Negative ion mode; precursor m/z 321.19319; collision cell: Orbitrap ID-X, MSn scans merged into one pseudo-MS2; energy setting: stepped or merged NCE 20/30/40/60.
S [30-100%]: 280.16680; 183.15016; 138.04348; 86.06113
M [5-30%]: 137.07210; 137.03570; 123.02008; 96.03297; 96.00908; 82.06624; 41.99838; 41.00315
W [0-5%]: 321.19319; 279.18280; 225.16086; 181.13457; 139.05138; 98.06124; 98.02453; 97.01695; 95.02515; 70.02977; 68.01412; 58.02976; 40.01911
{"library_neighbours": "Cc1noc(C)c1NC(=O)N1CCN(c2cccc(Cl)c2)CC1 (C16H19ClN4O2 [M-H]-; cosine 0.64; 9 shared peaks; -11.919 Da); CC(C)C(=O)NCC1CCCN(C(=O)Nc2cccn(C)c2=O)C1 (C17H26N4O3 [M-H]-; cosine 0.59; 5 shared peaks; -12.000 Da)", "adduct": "[M-H]-", "formula": "C16H26N4O3", "smiles": "Cc1noc(C)c1NC(=O)N1CCCC(CNC(=O)C(C)C)C1"}
